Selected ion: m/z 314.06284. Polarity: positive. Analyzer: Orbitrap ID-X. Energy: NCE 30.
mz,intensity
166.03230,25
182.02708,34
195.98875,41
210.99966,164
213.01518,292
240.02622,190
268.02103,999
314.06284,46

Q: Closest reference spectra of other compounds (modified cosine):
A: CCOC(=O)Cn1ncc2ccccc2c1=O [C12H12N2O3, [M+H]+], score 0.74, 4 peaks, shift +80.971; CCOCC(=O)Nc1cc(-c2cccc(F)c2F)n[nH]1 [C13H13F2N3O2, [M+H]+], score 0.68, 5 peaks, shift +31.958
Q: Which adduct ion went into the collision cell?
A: [M+H]+
Q: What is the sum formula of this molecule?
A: C12H15N3O3S2
Q: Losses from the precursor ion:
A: C2H6O (ethanol) to 268.02103
Q: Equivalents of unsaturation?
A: 7
Q: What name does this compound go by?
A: ethyl [(3-amino-5,6-dimethyl-4-oxo-3,4-dihydrothieno[2,3-d]pyrimidin-2-yl)sulfanyl]acetate
Q: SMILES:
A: CCOC(=O)CSc1nc2sc(C)c(C)c2c(=O)n1N
